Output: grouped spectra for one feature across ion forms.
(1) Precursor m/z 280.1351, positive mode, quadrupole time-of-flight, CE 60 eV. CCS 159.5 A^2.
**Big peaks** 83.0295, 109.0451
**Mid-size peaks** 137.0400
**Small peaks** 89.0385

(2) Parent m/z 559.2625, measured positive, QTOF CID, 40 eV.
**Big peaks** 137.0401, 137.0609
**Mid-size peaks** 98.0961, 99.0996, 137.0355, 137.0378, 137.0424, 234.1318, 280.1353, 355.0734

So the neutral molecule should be 279.1278 from 280.1351 as [M+H]+; 279.1276 from 559.2625 as [2M+H]+.
{"formula": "C15H18FNO3", "fragments": "from the [2M+H]+ precursor, 137.0401 C8H6FO+; 98.0961 C6H12N+", "smiles": "Cc1cc(F)ccc1C(=O)N1CCCC(C)C1C(=O)O"}
